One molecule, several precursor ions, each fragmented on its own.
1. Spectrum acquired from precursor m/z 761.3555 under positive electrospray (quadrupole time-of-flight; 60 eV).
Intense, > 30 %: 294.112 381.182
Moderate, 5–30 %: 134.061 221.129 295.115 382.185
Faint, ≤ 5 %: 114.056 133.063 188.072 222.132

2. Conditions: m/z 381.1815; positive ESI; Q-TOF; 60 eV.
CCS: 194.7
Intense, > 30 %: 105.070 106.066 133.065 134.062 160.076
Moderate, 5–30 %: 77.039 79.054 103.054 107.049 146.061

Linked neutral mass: 380.1741 from 761.3555 as [2M+H]+; 380.1742 from 381.1815 as [M+H]+
Formula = C22H24N2O4
Fragments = from the [2M+H]+ precursor, 381.182 C22H25N2O4+; 294.112 C18H16NO3+; 221.129 C12H17N2O2+; 134.061 C8H8NO+; 114.056 C5H8NO2+
Smiles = Cc1c(NC(=O)C2COc3ccccc3C2)cccc1C(=O)N1CCOCC1
